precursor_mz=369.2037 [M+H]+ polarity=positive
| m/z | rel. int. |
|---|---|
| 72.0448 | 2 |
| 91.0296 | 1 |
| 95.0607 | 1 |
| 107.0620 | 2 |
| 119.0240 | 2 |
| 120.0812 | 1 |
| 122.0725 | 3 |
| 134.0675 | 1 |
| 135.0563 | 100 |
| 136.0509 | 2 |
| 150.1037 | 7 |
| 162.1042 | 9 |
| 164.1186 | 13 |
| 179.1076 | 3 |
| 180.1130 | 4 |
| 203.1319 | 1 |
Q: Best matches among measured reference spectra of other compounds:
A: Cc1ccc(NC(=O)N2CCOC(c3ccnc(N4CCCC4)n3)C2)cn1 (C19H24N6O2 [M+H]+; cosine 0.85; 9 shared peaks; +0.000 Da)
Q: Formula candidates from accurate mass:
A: C19H24N6O2 (+0.9 ppm), C16H25FN6O3 (-2.2 ppm), C14H25ClN10 (+3.3 ppm), C12H29FN8S2 (+6.4 ppm); 55 CHNOPSFCl formulas within 10 ppm
Q: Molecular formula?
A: C19H24N6O2
Q: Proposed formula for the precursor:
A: C19H25N6O2+
Q: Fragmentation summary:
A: 180.1130 C9H14N3O+; 164.1186 C9H14N3+; 162.1042 C9H12N3+; 150.1037 C8H12N3+; 135.0563 C7H7N2O+
Q: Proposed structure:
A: Cc1cc(NC(=O)N2CCOC(c3ccnc(N4CCCC4)n3)C2)ccn1
Q: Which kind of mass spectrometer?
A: Bruker timsTOF Pro 2
Q: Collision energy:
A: 60 eV
Q: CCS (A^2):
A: 186.2
